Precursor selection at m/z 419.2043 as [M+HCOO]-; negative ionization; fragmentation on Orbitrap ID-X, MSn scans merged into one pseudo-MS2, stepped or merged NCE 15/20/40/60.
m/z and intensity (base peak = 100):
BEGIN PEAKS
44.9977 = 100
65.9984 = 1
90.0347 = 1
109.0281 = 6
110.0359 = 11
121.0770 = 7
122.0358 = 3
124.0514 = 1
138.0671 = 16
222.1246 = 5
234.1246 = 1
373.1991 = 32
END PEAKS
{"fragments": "373.1991 C18H25N6O3-, 138.0671 C6H8N3O-, 121.0770 C7H9N2-, 110.0359 C4H4N3O-, 109.0281 C4H3N3O-", "formula": "C18H26N6O3", "groups": "lactam; methoxy; pyrazole; pyrimidine", "smiles": "CCOc1cc(NCC2CC(=O)N(CCOC)C2c2cnn(C)c2)ncn1"}
